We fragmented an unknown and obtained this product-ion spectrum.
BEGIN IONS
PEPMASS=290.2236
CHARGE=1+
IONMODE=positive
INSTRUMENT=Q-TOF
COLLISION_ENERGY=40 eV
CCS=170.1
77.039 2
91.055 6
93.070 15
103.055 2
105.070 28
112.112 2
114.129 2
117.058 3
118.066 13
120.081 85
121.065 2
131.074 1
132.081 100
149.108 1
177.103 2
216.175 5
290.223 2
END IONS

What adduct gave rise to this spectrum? [M+H]+. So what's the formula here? C17H27N3O. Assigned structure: CC1CC(C)CN(Cc2ccccc2CNC(=O)CN)C1.
